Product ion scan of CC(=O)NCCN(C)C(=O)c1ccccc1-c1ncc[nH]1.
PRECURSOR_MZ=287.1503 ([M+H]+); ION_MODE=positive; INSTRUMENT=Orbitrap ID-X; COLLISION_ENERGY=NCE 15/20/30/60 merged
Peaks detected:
44.0493 [44]
58.0648 [22]
86.0598 [459]
97.0647 [49]
100.0755 [189]
116.0492 [56]
117.1021 [570]
130.0285 [23]
143.0602 [151]
146.0712 [23]
162.0661 [104]
171.0553 [1000]
243.1245 [21]
287.1506 [181]
